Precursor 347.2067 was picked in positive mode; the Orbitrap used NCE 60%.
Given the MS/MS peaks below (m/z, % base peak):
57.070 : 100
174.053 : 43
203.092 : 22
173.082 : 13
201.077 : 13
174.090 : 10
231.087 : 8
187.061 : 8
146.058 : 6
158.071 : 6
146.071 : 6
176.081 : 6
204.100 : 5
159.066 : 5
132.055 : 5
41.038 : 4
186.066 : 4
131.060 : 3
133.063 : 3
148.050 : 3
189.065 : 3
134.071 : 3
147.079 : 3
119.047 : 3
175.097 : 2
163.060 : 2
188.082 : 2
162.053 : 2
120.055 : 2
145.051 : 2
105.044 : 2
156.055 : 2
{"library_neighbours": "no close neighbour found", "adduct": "[M+H]+", "formula": "C18H26N4O3", "fragments": "203.092 C10H11N4O+, 201.077 C10H9N4O+, 174.053 C8H6N4O+, 173.082 C9H9N4+, 57.070 C4H9+", "smiles": "CCCCC(CC)C(=O)Nc1ccc(N2CCOCC2)c2nonc12"}
